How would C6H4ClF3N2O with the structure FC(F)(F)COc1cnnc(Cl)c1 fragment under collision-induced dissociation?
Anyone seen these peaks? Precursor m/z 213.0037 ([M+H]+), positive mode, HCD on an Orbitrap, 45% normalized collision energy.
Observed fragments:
strong (>30%): 68.013 131.000 [C4H4ClN2O+] 213.004 [C6H5ClF3N2O+]
medium (5-30%): 101.998 [C3H3ClN2+] 129.993 [C4H3ClN2O+]
weak (<5%): 100.019 102.015 192.998 [C6H4ClF2N2O+]
